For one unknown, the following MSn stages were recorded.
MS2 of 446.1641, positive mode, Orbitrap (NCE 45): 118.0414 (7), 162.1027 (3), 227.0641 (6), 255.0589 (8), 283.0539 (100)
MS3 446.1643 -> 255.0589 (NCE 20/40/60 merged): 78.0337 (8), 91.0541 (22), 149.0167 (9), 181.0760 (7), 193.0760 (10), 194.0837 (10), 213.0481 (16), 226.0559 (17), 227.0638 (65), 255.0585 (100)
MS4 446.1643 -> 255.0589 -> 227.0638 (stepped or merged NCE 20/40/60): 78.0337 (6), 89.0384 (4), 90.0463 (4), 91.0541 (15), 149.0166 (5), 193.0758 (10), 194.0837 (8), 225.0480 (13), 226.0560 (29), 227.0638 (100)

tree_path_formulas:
C24H24N5O2S+ -(C10H13N3O)-> C14H11N2OS+ -(CO)-> C13H11N2S+
{"adduct": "[M+H]+", "formula": "C24H23N5O2S", "smiles": "O=C(c1ccc(CN2C(=O)CSc3ncccc32)cc1)N1CCN(c2ccccn2)CC1", "name": "1-({4-[4-(PYRIDIN-2-YL)PIPERAZINE-1-CARBONYL]PHENYL}METHYL)-1H,2H,3H-PYRIDO[2,3-B][1,4]THIAZIN-2-ONE"}
